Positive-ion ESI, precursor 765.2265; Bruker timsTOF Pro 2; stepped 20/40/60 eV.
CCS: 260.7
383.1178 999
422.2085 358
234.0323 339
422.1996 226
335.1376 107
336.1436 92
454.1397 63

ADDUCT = [2M+H]+
FORMULA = C19H18N4O3S
